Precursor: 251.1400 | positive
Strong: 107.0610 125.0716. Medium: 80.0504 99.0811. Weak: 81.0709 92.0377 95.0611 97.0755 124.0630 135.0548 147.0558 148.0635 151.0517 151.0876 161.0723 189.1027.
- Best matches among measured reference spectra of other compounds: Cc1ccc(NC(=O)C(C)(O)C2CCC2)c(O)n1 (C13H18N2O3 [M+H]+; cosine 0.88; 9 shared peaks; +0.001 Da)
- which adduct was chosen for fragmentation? [M+H]+
- Neutral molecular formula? C13H18N2O3
- Main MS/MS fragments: 125.0716 C6H9N2O+, 107.0610 C6H7N2+, 99.0811 C6H11O+
- Anyone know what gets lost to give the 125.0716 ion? C7H10O2
- Canonical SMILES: c1cc(C)nc(O)c1NC(=O)C1CCCOC1C
- Instrument: Bruker timsTOF Pro 2
- CE: 40 eV
